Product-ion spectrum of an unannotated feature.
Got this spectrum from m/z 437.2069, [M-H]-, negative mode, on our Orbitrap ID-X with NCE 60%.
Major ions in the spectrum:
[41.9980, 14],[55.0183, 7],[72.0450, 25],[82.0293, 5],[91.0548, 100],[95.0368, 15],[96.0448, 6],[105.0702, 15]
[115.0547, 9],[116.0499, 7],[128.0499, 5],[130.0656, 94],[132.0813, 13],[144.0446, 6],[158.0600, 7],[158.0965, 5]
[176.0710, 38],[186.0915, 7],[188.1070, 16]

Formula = C25H30N2O5
Smiles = CCOC(=O)C(CCc1ccccc1)NC(C)C(=O)N1Cc2ccccc2CC1C(=O)O
Name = quinapril
